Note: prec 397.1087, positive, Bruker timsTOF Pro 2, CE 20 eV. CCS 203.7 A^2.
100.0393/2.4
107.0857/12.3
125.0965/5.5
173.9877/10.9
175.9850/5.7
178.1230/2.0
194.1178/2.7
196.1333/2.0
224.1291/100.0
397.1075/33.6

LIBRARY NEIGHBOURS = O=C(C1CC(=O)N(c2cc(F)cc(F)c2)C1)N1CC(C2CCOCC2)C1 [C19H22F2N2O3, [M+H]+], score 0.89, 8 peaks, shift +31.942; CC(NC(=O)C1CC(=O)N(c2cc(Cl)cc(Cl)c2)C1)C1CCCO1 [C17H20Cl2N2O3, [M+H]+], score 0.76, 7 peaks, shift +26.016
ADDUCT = [M+H]+
FORMULA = C19H22Cl2N2O3
FRAGMENTS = 224.1291 C12H18NO3+; 173.9877 C7H6Cl2N+; 107.0857 C8H11+
SMILES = C(=O)(C1CC(=O)N(c2cc(Cl)cc(Cl)c2)C1)N1CC(C2CCOCC2)C1
